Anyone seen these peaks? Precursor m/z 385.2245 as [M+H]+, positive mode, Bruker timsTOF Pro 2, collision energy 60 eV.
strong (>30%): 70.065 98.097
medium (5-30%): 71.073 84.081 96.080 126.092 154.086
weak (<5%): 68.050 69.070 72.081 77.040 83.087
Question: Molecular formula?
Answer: C21H28N4O3
Question: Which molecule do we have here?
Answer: 3-[(3-{4-[2-(pyrrolidin-1-yl)ethoxy]phenyl}-1,2,4-oxadiazol-5-yl)methyl]azepan-2-one
Question: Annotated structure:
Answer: n1c(-c2ccc(OCCN3CCCC3)cc2)noc1CC1CCCCNC1=O
